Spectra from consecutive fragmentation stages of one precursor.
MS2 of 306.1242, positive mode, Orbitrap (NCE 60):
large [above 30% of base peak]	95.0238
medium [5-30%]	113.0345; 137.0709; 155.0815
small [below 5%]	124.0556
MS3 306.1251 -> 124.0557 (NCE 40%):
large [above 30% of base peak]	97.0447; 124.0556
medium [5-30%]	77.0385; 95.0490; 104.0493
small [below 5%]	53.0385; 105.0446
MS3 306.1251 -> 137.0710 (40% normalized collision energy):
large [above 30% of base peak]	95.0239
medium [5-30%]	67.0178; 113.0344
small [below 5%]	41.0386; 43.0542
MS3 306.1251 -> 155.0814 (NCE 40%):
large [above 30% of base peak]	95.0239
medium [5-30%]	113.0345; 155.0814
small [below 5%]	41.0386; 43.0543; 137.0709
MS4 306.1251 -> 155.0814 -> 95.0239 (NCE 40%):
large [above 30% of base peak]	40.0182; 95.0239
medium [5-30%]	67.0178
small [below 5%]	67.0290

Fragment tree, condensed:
C15H17FN3O3+ -(C8H10N2O3)-> C7H7FN+
C15H17FN3O3+ -(C8H8FNO2)-> C7H9N2O+
- Fragmented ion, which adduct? [M+H]+
- What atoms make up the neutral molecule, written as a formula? C15H16FN3O3
- SMILES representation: CC(C)n1ccc(C(=O)NC(C(=O)O)c2ccccc2F)n1
